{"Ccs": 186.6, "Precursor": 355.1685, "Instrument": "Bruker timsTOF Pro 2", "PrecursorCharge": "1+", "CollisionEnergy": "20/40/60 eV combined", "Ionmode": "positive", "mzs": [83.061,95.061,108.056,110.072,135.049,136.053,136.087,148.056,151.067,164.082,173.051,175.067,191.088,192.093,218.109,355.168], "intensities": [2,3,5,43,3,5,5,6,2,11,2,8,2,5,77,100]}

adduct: [M+H]+
formula: C18H19FN6O
smiles: Cc1cc(F)ccc1-n1ccc(NC2CCN(c3cnn(C)c3)C2=O)n1
